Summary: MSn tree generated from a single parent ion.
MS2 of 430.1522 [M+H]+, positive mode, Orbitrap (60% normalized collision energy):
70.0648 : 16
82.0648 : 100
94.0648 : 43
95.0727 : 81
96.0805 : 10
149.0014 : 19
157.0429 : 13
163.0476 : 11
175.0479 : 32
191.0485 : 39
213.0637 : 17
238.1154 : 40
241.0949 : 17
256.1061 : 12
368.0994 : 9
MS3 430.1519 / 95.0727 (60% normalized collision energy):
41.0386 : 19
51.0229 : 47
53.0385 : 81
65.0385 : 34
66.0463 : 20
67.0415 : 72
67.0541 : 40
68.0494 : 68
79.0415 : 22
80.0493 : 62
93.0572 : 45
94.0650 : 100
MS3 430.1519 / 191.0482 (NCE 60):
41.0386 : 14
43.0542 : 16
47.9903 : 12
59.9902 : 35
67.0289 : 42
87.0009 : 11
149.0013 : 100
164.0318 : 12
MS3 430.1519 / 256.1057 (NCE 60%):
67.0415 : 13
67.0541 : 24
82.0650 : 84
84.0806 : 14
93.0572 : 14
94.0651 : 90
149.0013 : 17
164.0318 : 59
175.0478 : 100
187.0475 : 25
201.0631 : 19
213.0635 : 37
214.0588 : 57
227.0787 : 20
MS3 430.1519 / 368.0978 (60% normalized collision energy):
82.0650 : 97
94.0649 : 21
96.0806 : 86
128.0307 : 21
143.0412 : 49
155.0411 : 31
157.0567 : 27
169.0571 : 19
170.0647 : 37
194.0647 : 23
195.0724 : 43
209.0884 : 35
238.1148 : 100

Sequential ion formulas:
C18H23F3N5O2S+, minus C6H10N2O2S gives C12H13F3N3+
Formula: C18H22F3N5O2S
Smiles: CC(C)n1cnc(S(=O)(=O)N2CCC3CN(c4ccc(C(F)(F)F)cn4)CC32)c1
